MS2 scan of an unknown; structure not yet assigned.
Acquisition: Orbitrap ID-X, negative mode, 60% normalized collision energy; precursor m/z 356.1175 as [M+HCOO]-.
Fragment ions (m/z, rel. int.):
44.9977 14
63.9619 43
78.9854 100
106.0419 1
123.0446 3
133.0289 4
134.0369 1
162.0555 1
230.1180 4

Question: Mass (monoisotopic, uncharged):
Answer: 311.1191
Question: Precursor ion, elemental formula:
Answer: C16H22NO6S-
Question: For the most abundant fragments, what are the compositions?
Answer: 133.0289 C8H5O2-, 78.9854 CH3O2S-, 63.9619 O2S-
Question: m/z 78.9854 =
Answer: CH3O2S-
Question: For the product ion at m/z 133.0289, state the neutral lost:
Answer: C8H17NO4S
Question: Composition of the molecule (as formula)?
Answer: C15H21NO4S
Question: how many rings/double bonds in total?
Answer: 6
Question: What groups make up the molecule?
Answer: amide; phenol; benzene ring
Question: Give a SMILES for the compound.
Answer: CS(=O)(=O)C1CCCN(C(=O)Cc2ccc(O)cc2)CC1
